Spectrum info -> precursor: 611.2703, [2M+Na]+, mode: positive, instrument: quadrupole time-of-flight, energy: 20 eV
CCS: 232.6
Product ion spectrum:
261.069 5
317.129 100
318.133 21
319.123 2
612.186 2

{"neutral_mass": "294.1402", "formula": "C15H22N2O2S", "fragments": "317.129 C15H22N2NaO2S+"}
